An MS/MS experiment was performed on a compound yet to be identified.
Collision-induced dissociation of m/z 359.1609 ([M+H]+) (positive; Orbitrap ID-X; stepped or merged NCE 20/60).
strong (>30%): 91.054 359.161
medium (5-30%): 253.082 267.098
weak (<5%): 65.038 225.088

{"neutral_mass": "358.1542", "formula": "C20H18N6O", "rdbe": "15", "groups": "methoxy, aniline nitrogen, benzene ring, pyrimidine", "smiles": "n1c(Nc2ccc(OC)cc2)nc2nccnc2c1NCc1ccccc1", "name": "{2-[(4-methoxyphenyl)amino]pteridin-4-yl}benzylamine"}
